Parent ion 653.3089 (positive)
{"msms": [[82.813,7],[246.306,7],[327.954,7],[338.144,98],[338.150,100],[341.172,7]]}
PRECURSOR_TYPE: [2M+Na]+
Which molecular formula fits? C17H21N3O3
Precursor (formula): C34H42N6NaO6+
MS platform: Bruker timsTOF Pro 2
Which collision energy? 20 eV
CCS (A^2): 253.9
